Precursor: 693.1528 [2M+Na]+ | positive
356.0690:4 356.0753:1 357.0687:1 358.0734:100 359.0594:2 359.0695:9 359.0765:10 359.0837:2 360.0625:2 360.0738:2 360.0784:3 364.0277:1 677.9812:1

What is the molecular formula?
C16H17NO5S
Which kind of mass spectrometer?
Bruker timsTOF Pro 2
Collision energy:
20 eV
Collision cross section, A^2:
244.4
